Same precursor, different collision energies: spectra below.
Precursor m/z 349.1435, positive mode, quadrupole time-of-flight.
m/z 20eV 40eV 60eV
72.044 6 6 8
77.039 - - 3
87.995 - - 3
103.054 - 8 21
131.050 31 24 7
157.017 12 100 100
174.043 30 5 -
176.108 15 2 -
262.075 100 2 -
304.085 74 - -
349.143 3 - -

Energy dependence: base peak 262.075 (C13H13ClN3O+) at low CE -> 157.017 (C6H6ClN2O+) at high CE.
Adduct	[M+H]+
Fragments	304.085 C15H15ClN3O2+; 262.075 C13H13ClN3O+; 176.108 C11H14NO+; 174.043 C6H9ClN3O+; 157.017 C6H6ClN2O+; 131.050 C9H7O+; 103.054 C8H7+
Formula	C17H21ClN4O2
Smiles	Cc1c(Cl)c(C(=O)NC(CC(=O)N(C)C)c2ccccc2)nn1C
